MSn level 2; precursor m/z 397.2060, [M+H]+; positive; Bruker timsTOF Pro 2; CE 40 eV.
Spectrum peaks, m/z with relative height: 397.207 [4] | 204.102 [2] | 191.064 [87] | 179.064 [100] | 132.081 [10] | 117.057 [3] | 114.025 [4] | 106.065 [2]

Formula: C22H28N4OS
Smiles: Cc1nc2scc(C3CC3)n2c1CNCc1ccc(CN2CCOCC2)cc1
Name: ({3-cyclopropyl-6-methylimidazo[2,1-b][1,3]thiazol-5-yl}methyl)({4-[(morpholin-4-yl)methyl]phenyl}methyl)amine
